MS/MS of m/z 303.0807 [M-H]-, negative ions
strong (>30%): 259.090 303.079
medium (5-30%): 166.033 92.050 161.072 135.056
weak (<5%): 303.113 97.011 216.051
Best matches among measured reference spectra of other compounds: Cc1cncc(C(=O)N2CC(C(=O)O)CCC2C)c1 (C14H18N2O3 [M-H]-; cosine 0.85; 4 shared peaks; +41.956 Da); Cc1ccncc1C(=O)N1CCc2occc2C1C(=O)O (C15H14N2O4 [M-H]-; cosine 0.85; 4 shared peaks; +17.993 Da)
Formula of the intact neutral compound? C15H16N2O3S
Which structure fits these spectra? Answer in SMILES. Cc1ncc(C(=O)O)cc1C(=O)NC(C)Cc1ccsc1
Which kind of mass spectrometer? Bruker timsTOF Pro 2
CE: 20 eV
CCS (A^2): 188.3
